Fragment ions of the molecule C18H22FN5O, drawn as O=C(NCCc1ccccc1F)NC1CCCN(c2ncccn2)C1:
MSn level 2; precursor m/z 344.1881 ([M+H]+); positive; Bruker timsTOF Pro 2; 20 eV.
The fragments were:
strong (>30%): 205.109 [C10H13N4O+]
medium (5-30%): 162.104 179.130 344.189 [C18H23FN5O+]
weak (<5%): 140.088 [C8H11FN+]
CCS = 175.5
